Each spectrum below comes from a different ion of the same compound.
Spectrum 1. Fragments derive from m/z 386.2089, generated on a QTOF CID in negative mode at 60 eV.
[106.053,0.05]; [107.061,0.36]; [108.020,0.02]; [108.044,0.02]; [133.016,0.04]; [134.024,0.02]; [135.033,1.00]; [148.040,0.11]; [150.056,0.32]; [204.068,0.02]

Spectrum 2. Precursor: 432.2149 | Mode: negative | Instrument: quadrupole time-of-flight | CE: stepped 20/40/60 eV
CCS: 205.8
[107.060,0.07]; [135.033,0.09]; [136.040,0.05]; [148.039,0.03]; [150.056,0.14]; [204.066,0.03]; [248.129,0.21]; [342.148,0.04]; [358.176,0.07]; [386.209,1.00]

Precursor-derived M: 387.2162 from 386.2089 as [M-H]-, 387.2167 from 432.2149 as [M+HCOO]-.
- What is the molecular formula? C21H29N3O4
- Interpreted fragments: from the [M-H]- precursor, 150.056 C8H8NO2-, 148.040 C8H6NO2-, 107.061 C6H7N2-, 106.053 C6H6N2-
- Translate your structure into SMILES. c1cc(CNC(=O)C2CCOC2c2ccnn2C(C)C)cc(OC)c1OCC
